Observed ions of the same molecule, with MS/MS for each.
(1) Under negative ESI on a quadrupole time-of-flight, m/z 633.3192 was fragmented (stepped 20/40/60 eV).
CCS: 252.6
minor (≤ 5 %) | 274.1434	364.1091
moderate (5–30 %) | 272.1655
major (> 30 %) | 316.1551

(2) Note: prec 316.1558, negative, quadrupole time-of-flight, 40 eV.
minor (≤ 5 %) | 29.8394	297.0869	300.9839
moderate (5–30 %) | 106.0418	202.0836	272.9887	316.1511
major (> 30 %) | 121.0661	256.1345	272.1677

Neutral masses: 317.1632 from 633.3192 as [2M-H]-, 317.1631 from 316.1558 as [M-H]-.
What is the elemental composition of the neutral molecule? C18H23NO4
Main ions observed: from the [M-H]- precursor, 272.1677 C17H22NO2-; 256.1345 C16H18NO2-; 121.0661 C8H9O-; 106.0418 C7H6O-
Elucidated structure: COc1cc(C(=O)N2CCC(C(=O)O)C3CCCC32)ccc1C
